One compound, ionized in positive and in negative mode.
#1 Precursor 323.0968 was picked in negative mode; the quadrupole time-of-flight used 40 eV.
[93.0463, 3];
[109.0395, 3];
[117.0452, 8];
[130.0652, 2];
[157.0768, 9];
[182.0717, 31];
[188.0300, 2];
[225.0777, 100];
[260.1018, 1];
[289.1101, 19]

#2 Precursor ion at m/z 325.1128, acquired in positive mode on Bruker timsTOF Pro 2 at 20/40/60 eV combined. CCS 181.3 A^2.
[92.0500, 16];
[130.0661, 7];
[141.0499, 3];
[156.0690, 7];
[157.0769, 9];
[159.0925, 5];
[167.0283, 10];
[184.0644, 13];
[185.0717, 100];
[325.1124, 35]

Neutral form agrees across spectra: 324.1041 from 323.0968 as [M-H]-; 324.1055 from 325.1128 as [M+H]+.
Q: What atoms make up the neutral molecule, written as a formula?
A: C17H16N4OS
Q: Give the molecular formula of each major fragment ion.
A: from the [M-H]- precursor, 182.0717 C11H8N3-; 157.0768 C10H9N2-; 109.0395 C5H5N2O-
Q: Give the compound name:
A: N-(5-cyclopropyl-1,3-thiazol-2-yl)-1-[(pyridin-4-yl)methyl]-1H-pyrrole-2-carboxamide
Q: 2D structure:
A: O=C(Nc1ncc(C2CC2)s1)c1cccn1Cc1ccncc1
